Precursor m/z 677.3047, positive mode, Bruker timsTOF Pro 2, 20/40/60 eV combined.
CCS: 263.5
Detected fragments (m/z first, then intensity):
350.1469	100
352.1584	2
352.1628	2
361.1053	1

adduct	[2M+Na]+
formula	C18H21N3O3
fragments	350.1469 C18H21N3NaO3+
